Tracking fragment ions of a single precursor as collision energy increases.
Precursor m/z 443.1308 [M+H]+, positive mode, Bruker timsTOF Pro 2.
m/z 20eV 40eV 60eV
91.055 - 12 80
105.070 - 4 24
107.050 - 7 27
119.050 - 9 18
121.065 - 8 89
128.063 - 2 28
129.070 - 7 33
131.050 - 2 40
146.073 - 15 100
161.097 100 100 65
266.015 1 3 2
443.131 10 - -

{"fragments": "161.097 C11H13O+; 131.050 C9H7O+; 129.070 C10H9+; 128.063 C10H8+; 121.065 C8H9O+; 119.050 C8H7O+; 107.050 C7H7O+; 105.070 C8H9+", "formula": "C22H23ClN4O2S", "smiles": "COc1ccc(C(NC(=O)CSc2nnc(-c3ccc(Cl)cc3)n2C)C2CC2)cc1"}
